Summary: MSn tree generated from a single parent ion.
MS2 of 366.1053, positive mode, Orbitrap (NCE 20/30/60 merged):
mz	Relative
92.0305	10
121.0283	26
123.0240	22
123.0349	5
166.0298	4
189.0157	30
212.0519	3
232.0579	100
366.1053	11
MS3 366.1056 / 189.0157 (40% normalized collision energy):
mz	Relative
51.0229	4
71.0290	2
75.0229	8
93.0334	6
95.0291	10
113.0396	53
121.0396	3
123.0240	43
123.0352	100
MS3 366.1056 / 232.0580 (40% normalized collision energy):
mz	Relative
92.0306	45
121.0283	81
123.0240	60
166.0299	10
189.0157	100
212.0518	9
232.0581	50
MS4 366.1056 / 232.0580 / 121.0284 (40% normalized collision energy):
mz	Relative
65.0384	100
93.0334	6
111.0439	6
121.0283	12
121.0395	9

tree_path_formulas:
C17H15F3N3O3+, minus C9H11N3O gives C8H4F3O2+
C17H15F3N3O3+, minus C7H6N2O gives C10H9F3NO2+, minus C3H4F3N gives C7H5O2+
{"adduct": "[M+H]+", "formula": "C17H14F3N3O3", "smiles": "O=C(NCCn1cc(-c2ccco2)cn1)c1ccccc1OC(F)(F)F"}
